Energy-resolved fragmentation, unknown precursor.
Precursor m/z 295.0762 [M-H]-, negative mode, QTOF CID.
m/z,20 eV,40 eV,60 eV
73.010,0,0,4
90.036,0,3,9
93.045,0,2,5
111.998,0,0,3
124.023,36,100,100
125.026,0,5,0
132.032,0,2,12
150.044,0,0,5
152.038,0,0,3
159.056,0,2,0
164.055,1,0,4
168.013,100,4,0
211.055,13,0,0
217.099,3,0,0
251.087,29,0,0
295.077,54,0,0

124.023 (C6H6NS-) becomes the base peak at high energy, while 168.013 (C7H6NO2S-) holds that role at low energy.
FRAGMENTS: 251.087 C12H15N2O2S-; 211.055 C9H11N2O2S-; 168.013 C7H6NO2S-; 124.023 C6H6NS-
FORMULA: C13H16N2O4S
NAME: 2-[4-(2-cyclopropyl-1,3-thiazole-4-carbonyl)morpholin-2-yl]acetic acid
SMILES: O=C(O)CC1CN(C(=O)c2csc(C3CC3)n2)CCO1
